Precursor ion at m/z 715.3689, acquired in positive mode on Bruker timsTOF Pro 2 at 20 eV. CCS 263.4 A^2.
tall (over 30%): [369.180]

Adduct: [2M+Na]+
Formula: C19H26N2O4
